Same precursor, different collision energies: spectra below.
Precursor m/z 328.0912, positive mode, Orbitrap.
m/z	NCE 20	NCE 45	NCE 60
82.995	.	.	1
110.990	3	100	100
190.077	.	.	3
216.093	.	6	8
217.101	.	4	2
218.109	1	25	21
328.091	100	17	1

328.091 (C17H15FN3OS+) is most intense at low collision energy but is overtaken by 110.990 (C5H3OS+) at high collision energy.
adduct: [M+H]+
formula: C17H14FN3OS
smiles: C1CCn2cc(-c3ccccc3F)nc2N1C(=O)c1ccsc1
name: 2-(2-FLUOROPHENYL)-8-(THIOPHENE-3-CARBONYL)-5H,6H,7H,8H-IMIDAZO[1,2-A]PYRIMIDINE
